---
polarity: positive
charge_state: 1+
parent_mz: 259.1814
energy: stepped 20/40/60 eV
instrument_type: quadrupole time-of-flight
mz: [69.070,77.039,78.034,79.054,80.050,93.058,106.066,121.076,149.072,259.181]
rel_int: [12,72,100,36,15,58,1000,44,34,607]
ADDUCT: [M+H]+
FORMULA: C16H22N2O
RDBE: 7
SMILES: C=CCC1(C(=O)NCCc2cccnc2)CCCC1
